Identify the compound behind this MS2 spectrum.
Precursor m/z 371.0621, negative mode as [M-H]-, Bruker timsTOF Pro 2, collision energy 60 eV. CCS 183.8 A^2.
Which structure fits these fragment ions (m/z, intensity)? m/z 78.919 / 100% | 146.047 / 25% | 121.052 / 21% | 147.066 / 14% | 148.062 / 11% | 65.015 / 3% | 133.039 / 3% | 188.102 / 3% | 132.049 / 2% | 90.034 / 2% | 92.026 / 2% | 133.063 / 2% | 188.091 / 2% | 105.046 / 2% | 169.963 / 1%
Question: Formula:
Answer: C16H17BrN6
Question: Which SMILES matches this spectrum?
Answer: Cn1ncc2c(NC3CCN(c4ccccc4Br)C3)ncnc21
